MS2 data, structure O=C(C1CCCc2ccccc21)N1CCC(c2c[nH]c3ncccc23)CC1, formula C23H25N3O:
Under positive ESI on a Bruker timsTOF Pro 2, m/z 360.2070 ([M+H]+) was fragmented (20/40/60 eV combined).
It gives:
# s, over 30%
360.208 [C23H26N3O+] 202.134 [C12H16N3+] 131.086 [C10H11+]
# m, 5 to 30%
129.070 [C10H9+] 119.061 [C7H7N2+] 116.062 [C9H8+] 91.054 [C7H7+] 84.081 [C5H10N+]
# w, up to 5%
200.082 [C11H10N3O+] 185.108 [C12H13N2+] 145.076 [C9H9N2+] 115.054 [C9H7+]
CCS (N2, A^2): 192.8
